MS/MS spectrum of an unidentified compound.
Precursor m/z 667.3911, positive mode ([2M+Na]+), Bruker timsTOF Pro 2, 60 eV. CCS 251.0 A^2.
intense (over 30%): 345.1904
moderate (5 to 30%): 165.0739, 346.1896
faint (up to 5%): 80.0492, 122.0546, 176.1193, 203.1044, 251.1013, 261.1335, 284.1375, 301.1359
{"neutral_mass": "322.2005", "formula": "C16H26N4O3", "smiles": "CN(C)c1noc(CNC(=O)C2CC(O)(C3CCCCC3)C2)n1"}
